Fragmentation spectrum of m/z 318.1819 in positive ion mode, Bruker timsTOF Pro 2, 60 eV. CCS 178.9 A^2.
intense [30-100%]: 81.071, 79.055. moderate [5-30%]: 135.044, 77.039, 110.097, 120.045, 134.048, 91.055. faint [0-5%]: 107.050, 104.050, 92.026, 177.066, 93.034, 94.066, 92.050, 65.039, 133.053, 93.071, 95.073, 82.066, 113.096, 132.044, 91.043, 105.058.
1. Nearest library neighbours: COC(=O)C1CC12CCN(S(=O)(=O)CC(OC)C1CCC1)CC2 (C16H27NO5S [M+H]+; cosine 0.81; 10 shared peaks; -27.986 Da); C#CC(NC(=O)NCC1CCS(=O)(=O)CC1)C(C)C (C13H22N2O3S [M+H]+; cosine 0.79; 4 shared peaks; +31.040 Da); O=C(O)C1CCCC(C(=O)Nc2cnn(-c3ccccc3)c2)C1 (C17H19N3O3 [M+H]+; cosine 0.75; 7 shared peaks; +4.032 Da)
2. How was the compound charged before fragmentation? [M+H]+
3. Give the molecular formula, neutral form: C17H23N3O3
4. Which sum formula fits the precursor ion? C17H24N3O3+
5. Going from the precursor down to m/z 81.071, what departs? C11H15N3O3
6. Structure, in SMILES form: COc1ccccc1-c1nnc(CNC2CCCCC2OC)o1
